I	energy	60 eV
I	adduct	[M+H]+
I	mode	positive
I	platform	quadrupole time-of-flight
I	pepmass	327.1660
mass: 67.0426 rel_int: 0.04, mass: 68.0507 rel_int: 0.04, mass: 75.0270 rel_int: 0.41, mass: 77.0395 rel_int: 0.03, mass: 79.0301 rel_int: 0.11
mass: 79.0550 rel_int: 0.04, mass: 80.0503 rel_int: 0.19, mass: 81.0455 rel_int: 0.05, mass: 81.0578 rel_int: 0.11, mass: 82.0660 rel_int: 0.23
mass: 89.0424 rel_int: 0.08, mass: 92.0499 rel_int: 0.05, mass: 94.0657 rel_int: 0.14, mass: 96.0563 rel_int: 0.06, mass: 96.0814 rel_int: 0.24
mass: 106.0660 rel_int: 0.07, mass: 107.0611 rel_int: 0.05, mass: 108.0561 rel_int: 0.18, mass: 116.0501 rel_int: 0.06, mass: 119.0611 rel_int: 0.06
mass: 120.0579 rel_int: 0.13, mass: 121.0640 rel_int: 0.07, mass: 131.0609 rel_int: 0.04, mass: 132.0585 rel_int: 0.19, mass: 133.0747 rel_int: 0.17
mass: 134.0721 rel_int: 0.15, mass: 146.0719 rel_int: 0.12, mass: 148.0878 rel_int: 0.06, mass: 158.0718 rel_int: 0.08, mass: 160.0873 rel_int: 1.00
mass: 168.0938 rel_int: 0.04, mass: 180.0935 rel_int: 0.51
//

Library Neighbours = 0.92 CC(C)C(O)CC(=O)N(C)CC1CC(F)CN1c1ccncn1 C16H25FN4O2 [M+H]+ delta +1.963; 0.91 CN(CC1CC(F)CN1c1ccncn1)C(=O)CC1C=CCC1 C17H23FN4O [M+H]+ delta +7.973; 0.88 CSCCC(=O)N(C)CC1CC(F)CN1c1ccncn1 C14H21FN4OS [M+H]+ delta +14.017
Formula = C15H23FN4OS
Smiles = CSC(C)CC(=O)N(C)CC1CC(F)CN1c1ccncn1
